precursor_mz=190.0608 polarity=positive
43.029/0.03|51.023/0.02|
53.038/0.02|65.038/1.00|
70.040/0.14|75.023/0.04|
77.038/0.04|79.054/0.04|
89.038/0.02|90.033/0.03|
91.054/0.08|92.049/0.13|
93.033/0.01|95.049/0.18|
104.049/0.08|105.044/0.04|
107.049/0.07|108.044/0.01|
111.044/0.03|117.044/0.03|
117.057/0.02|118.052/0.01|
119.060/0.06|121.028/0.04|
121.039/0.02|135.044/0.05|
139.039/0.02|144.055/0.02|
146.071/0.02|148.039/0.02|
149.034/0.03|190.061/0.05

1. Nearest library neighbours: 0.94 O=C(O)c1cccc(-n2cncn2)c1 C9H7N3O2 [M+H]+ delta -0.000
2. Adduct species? [M+H]+
3. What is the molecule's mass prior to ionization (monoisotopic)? 189.0538
4. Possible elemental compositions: C9H7N3O2 (-1.6 ppm), C6H11ClF3N (+1.6 ppm)
5. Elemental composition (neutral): C9H7N3O2
6. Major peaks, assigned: 107.049 C7H7O+, 95.049 C6H7O+, 70.040 C2H4N3+
7. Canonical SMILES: O=C(O)c1ccc(-n2cncn2)cc1
8. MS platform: Orbitrap ID-X
9. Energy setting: NCE 60
